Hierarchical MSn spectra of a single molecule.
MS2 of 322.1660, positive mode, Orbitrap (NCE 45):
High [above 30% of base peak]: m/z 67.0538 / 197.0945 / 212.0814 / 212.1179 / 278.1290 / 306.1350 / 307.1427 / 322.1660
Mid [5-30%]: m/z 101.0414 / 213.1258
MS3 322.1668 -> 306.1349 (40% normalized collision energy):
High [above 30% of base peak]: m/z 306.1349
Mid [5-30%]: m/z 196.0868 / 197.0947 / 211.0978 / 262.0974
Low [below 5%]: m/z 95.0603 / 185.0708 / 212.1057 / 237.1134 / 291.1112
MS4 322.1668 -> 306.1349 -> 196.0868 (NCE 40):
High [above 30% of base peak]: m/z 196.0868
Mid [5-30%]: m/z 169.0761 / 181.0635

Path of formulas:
C18H20N5O+ -(CH4)-> C17H16N5O+ -(C5H6N2O)-> C12H10N3+
Q: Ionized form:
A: [M+H]+
Q: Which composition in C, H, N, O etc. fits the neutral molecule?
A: C18H19N5O
Q: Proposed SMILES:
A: Cc1ccc(Oc2ccc(Nc3cc(C(C)C)ncn3)cc2)nn1
